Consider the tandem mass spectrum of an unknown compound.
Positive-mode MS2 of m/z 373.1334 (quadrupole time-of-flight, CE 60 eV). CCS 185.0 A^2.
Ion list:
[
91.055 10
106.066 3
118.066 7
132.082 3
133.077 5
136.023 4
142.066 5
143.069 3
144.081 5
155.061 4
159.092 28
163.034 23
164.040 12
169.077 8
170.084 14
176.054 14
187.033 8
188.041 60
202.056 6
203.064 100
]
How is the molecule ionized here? [M+H]+
Computed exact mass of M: 372.1256
Q: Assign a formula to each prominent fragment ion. 203.064 C11H11N2S+, 188.041 C10H8N2S+, 187.033 C10H7N2S+, 118.066 C8H8N+, 91.055 C7H7+
Determine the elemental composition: C18H20N4O3S
functional_groups: amide, benzene ring, thiazole
What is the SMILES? CC(=O)N(c1ccc(C)cc1)c1nc(Cn2c(C(C)C)noc2=O)cs1
